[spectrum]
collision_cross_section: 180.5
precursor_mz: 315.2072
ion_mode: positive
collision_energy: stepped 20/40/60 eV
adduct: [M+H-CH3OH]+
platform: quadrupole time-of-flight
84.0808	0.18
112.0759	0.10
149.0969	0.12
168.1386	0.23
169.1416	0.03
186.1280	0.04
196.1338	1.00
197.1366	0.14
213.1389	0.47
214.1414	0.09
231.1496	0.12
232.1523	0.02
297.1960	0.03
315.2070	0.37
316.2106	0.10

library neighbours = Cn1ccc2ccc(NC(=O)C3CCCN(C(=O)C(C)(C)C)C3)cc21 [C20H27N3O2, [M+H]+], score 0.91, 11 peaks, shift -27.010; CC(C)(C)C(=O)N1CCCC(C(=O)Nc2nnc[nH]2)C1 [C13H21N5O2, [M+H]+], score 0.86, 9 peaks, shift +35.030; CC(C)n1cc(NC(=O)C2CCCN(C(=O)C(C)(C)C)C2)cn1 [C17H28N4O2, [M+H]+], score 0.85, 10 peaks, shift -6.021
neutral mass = 346.2256
candidate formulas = C20H30N2O3 (+1.4 ppm), C18H35O4P (-3.3 ppm), C15H28F2N6O (-9.0 ppm); 19 CHNOPSFCl formulas within 10 ppm
formula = C20H30N2O3
precursor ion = C19H27N2O2+
diagnostic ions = 84.0808 = tetrahydropyridinium (piperidine type)
smiles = COC(C)c1cccc(NC(=O)C2CCCN(C(=O)C(C)(C)C)C2)c1
